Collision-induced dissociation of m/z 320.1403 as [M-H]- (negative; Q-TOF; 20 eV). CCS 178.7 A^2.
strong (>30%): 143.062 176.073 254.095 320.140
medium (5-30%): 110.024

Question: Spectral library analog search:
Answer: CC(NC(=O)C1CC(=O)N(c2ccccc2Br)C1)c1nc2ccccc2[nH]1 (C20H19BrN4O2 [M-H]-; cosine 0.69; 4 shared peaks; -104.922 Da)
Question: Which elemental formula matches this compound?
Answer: C19H19N3O2
Question: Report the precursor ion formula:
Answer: C19H18N3O2-
Question: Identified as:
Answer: 2-({bicyclo[2.2.1]hept-5-en-2-yl}formamido)-N-(quinolin-8-yl)acetamide
Question: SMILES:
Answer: c1ccc(NC(=O)CNC(=O)C2CC3C=CC2C3)c2ncccc12
